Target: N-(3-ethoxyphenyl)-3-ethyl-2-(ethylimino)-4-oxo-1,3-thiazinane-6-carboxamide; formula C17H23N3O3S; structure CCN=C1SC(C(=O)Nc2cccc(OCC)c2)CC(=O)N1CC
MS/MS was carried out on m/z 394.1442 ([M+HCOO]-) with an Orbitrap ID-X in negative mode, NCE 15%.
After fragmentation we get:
|MZ|int|assignment|
|---|---|---|
|131.064|100||
|250.053|66|C12H12NO3S-|
|348.138|53|C17H22N3O3S-|
